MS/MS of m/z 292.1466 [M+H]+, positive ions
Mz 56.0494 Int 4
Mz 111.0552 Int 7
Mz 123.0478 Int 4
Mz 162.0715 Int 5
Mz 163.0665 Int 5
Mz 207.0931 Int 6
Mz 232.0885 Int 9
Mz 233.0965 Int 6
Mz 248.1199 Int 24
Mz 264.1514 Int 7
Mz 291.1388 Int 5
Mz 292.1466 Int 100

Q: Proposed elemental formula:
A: C15H18FN3O2
Q: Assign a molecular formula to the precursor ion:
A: C15H19FN3O2+
Q: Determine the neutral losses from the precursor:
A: CO (carbon monoxide) to 264.1514
Q: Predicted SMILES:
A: C1(=O)CC(C)C(c2ccc(N3CCOCC3)c(F)c2)=NN1
Q: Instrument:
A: Orbitrap ID-X
Q: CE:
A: NCE 20/45/60 merged
